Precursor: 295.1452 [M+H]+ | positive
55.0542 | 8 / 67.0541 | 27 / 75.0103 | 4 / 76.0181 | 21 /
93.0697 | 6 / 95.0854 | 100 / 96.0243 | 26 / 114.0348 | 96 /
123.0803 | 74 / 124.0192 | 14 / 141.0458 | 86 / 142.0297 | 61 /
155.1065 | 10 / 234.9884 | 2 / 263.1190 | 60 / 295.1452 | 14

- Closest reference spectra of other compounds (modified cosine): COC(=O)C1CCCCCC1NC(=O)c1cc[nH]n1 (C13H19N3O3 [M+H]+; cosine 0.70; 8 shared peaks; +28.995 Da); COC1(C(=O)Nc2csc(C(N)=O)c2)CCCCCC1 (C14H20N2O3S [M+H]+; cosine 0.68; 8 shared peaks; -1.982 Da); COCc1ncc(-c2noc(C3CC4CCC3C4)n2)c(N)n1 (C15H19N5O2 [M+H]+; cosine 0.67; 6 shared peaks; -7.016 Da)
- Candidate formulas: C15H19FN2O3 (-0.2 ppm), C13H21F3N2S (+0.6 ppm), C8H19FN8OS (-2.5 ppm); 13 CHNOPSFCl formulas within 5 ppm
- Which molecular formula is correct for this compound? C15H19FN2O3
- Precursor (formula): C15H20FN2O3+
- Which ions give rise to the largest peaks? 263.1190 C14H16FN2O2+, 141.0458 C6H6FN2O+, 123.0803 C8H11O+, 95.0854 C7H11+, 67.0541 C5H7+
- Unsaturation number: 7
- Resolved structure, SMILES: COC(=O)C1CCCCC1(C)NC(=O)c1ccc(F)cn1
- MS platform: Orbitrap ID-X, MSn scans merged into one pseudo-MS2
- Which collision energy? NCE 15/20/40/60 merged
